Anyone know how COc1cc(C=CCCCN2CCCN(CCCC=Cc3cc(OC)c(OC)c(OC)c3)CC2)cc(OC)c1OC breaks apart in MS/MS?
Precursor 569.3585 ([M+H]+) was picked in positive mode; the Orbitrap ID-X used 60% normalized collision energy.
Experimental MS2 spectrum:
strong (>30%): 176.0834 [C11H12O2+] 181.0862 [C10H13O3+]
medium (5-30%): 58.0652 [C3H8N+] 72.0808 [C4H10N+] 84.0808 [C5H10N+] 161.0599 [C10H9O2+] 192.0784 [C11H12O3+] 207.1019 [C12H15O3+]
